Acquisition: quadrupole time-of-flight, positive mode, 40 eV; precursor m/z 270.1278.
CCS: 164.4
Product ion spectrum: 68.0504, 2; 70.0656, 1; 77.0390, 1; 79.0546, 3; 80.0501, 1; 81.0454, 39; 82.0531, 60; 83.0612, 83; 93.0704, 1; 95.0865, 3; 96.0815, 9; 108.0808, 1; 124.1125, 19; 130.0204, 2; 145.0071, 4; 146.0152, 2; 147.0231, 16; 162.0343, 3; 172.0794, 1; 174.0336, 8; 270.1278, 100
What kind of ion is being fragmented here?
[M+H]+
Formula, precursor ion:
C12H20N3O2S+
For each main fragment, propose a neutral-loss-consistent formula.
83.0612 C4H7N2+; 82.0531 C4H6N2+; 81.0454 C4H5N2+
Which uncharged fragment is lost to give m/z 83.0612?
C8H13NO2S
What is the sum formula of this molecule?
C12H19N3O2S
Ring/double-bond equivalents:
5
Candidate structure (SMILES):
C1CN(S(=O)(=O)c2cn(C)cn2)CCC1C1CC1
